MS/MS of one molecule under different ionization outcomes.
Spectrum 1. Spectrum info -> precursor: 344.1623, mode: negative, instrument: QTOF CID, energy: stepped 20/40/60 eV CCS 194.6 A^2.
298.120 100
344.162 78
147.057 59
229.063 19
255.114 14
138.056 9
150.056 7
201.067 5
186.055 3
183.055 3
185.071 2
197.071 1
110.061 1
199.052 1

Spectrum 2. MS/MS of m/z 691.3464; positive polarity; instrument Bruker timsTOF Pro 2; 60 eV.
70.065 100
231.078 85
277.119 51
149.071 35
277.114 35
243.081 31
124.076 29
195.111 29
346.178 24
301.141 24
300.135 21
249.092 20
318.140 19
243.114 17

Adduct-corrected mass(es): 345.1696 from 344.1623 as [M-H]-, 345.1696 from 691.3464 as [2M+H]+.
Give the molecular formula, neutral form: C18H23N3O4
Annotate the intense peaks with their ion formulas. from the [2M+H]+ precursor, 231.078 C12H11N2O3+, 195.111 C10H15N2O2+, 149.071 C8H9N2O+, 124.076 C7H10NO+, 70.065 C4H8N+
Inferred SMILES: CCOC(=O)Nc1cccc(NC(=O)C2CC(=O)N(C3CC3)C2)c1C
